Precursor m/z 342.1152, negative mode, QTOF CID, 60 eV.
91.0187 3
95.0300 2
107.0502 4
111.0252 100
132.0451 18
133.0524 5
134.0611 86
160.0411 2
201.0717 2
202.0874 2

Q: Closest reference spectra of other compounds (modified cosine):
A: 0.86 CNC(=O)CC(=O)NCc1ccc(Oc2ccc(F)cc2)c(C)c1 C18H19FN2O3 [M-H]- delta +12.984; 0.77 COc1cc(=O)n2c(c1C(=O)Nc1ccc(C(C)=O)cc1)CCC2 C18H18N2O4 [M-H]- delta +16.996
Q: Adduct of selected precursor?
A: [M-H]-
Q: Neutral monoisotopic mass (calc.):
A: 343.1220
Q: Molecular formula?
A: C19H18FNO4
Q: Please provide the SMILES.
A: Cc1cc(CNC(=O)C2(C(=O)O)CC2)ccc1Oc1ccc(F)cc1
